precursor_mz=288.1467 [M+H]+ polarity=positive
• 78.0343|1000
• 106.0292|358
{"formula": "C14H17N5O2", "fragments": "106.0292 C6H4NO+, 78.0343 C5H4N+", "smiles": "Cc1nc(CN2CCN(C(=O)c3cccnc3)CC2)no1", "instrument": "Bruker timsTOF Pro 2", "collision_energy": "60 eV"}
